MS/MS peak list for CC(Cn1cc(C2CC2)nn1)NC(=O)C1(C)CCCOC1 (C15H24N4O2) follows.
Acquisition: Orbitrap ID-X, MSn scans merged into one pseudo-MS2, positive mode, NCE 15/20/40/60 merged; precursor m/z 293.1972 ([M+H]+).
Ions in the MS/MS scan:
41.039 | 2 (C3H5+)
43.018 | 9 (C2H3O+)
44.049 | 2 (C2H6N+)
57.033 | 33 (C3H5O+)
59.049 | 3 (C3H7O+)
69.070 | 2 (C5H9+)
81.070 | 3 (C6H9+)
96.081 | 11 (C6H10N+)
99.080 | 43 (C6H11O+)
114.055 | 3 (C5H8NO2+)
126.091 | 14 (C7H12NO+)
184.133 | 100 (C10H18NO2+)
